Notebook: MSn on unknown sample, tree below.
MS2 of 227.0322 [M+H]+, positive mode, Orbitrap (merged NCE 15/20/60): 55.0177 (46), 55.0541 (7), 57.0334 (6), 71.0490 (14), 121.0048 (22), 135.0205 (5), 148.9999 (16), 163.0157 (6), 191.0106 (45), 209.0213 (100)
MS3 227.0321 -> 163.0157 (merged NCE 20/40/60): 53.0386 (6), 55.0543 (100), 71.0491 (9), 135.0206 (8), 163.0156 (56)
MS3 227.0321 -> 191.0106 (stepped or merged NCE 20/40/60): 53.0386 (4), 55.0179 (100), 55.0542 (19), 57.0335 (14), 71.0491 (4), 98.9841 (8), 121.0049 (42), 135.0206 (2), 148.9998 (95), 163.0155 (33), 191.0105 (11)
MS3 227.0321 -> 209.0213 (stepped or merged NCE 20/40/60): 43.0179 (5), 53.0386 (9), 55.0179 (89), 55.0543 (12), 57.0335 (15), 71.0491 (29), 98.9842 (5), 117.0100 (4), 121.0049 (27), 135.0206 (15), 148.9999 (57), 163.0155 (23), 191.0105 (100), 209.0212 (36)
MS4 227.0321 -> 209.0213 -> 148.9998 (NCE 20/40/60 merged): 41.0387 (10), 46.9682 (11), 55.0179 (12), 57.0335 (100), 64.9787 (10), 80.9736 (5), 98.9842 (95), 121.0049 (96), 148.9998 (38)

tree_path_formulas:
C6H12O7P+ -(CH4O3)-> C5H8O4P+
C6H12O7P+ -(H4O2)-> C6H8O5P+
C6H12O7P+ -(H2O)-> C6H10O6P+ -(C2H4O2)-> C4H6O4P+
1. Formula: C6H11O7P
2. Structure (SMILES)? O=C(O)CCC(CP(=O)(O)O)C(=O)O
